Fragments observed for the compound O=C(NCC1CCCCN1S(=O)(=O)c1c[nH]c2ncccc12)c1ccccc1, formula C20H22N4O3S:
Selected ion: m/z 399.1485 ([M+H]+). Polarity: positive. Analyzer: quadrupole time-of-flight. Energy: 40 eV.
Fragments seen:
strong (>30%): 98.097 105.034 133.040 181.007 201.139 202.123 219.150
medium (5-30%): 77.039
Collision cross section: 187.2
